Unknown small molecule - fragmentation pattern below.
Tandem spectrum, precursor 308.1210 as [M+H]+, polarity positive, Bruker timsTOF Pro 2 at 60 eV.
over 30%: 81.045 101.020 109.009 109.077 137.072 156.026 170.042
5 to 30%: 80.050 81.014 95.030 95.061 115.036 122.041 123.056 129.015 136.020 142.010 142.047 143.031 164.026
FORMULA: C15H15F2N3O2
GROUPS: amide, benzene ring, pyrazole, aryl fluoride
SMILES: CCc1cc(C(=O)N2CCOc3c(F)ccc(F)c32)n(C)n1
